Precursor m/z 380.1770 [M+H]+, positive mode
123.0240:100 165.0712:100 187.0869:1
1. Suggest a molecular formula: C22H22FN3O2
2. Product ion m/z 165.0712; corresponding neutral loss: C12H13N3O
3. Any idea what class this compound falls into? Organic oxygen compounds > Organooxygen compounds > Carbonyl compounds
4. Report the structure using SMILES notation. O=C(CCCN1CC=C(n2c(=O)[nH]c3ccccc32)CC1)c1ccc(F)cc1
5. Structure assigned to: droperidol
6. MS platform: Orbitrap ID-X
7. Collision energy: NCE 60%
